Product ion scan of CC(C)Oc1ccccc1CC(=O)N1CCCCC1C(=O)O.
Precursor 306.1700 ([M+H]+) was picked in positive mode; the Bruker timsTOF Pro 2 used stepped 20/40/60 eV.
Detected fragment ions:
strong (>30%): 84.0820 [C5H10N+] 107.0500 [C7H7O+] 130.0870 [C6H12NO2+] 135.0449 [C8H7O2+]
medium (5-30%): 77.0400 [C6H5+] 79.0555 [C6H7+] 264.1231 [C14H18NO4+] 306.1703 [C17H24NO4+]
weak (<5%): 218.1185 [C13H16NO2+]
Ion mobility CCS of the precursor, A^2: 172.2
